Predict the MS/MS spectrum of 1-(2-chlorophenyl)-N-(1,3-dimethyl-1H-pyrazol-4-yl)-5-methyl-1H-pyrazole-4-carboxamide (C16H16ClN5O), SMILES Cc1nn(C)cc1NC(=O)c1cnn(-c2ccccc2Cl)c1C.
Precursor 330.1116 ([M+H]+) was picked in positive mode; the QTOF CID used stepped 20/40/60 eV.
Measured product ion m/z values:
111.000  5 (C6H4Cl+), 128.050  4, 138.067  2 (C6H8N3O+), 150.011  7, 152.026  8, 155.061  9 (C10H7N2+), 156.067  8, 164.027  4, 167.038  3, 179.010  3, 184.063  6, 191.037  3 (C10H8ClN2+), 193.053  11 (C10H10ClN2+), 219.033  100 (C11H8ClN2O+), 330.112  70 (C16H17ClN5O+)
